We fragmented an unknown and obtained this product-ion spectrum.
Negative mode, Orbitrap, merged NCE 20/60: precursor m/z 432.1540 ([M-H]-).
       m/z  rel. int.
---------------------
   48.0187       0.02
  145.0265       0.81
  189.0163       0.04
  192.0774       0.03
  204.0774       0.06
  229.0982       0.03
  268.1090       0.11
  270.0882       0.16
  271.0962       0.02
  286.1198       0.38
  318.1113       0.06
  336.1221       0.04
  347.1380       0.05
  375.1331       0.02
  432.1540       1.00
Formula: C22H22F3N3O3
Smiles: C1C2=C(C(=O)CC1(C)C)C(c1ccc(C(F)(F)F)cc1)c1c(n(C)c(=O)n(C)c1=O)N2
